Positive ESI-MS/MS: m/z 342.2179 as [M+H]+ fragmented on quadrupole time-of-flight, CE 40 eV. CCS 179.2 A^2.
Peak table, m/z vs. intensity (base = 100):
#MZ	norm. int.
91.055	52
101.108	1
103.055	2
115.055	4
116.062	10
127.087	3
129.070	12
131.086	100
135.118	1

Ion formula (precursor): C20H28N3O2+
Which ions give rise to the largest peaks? 131.086 C10H11+; 129.070 C10H9+; 116.062 C9H8+; 115.055 C9H7+; 91.055 C7H7+
Fragment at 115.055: C9H7+
The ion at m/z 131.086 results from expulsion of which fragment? C10H17N3O2
Fingerprint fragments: 91.055 = benzyl/tropylium
Which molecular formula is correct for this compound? C20H27N3O2
DBE: 9
Groups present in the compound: amide, urea, benzene ring
Name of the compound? 4-cyclopropanecarbonyl-N-[cyclopropyl(phenyl)methyl]-1,4-diazepane-1-carboxamide
Connectivity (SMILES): O=C(NC(c1ccccc1)C1CC1)N1CCCN(C(=O)C2CC2)CC1
